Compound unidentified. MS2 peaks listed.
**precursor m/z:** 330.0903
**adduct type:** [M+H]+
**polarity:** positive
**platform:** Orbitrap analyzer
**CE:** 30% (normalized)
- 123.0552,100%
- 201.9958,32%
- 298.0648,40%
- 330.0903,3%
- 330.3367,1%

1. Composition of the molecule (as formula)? C16H15N3O3S
2. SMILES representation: COC(=O)c1sc2ccccc2c1NC(=O)c1c(C)cnn1C
